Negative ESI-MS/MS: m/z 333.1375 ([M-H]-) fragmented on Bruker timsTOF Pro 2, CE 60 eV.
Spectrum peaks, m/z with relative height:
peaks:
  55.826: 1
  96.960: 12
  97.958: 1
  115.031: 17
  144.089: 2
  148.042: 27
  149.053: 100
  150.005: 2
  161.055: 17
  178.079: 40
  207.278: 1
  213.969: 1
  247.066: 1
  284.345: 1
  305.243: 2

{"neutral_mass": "334.1441", "formula": "C16H19FN4O3", "fragments": "178.079 C9H9FN3-, 149.053 C8H6FN2-", "rdbe": "9", "smiles": "CC(=O)N1CC(O)CC1C(=O)NCCc1nc2cc(F)ccc2[nH]1"}
